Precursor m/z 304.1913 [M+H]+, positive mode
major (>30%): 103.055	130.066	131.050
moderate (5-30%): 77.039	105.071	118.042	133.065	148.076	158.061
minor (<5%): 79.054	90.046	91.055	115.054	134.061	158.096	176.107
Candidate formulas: C11H25N7OS (-0.3 ppm), C15H26FNO4 (-1.9 ppm), C18H25NO3 (+1.9 ppm), C16H27F2NS (+2.6 ppm), C11H22FN7O2 (+7.0 ppm); 12 CHNOPSFCl formulas within 10 ppm
Elemental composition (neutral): C18H25NO3
Major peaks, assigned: 158.061 C10H8NO+; 133.065 C9H9O+; 131.050 C9H7O+; 103.055 C8H7+; 77.039 C6H5+
Which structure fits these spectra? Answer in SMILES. CCN(C(=O)CCc1ccccc1C(=O)O)C1CCCCC1
Instrument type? Bruker timsTOF Pro 2
Which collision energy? 60 eV
Collision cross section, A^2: 172.4
